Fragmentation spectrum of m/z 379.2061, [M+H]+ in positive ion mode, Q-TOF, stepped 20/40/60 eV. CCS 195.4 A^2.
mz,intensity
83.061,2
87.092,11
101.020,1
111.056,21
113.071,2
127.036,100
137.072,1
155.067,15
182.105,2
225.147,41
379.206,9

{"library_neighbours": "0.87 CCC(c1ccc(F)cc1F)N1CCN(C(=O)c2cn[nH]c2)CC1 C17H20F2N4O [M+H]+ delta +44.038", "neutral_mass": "378.1980", "formula": "C18H24F2N6O", "fragments": "225.147 C9H17N6O+, 155.067 C9H9F2+, 111.056 C5H7N2O+", "smiles": "CCC(c1ccc(F)cc1F)N1CCN(C(=O)c2cn(CCN)nn2)CC1", "name": "2-(4-{4-[1-(2,4-difluorophenyl)propyl]piperazine-1-carbonyl}-1H-1,2,3-triazol-1-yl)ethan-1-amine"}
